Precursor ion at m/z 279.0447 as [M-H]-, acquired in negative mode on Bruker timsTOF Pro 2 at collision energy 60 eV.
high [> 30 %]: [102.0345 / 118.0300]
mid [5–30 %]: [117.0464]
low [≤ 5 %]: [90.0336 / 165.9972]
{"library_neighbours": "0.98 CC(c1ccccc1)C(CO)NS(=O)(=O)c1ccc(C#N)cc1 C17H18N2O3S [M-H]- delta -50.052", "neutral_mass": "280.0518", "formula": "C12H12N2O4S", "fragments": "102.0345 C7H4N-", "name": "1-(4-cyanobenzenesulfonyl)pyrrolidine-3-carboxylic acid", "smiles": "N#Cc1ccc(S(=O)(=O)N2CCC(C(=O)O)C2)cc1"}
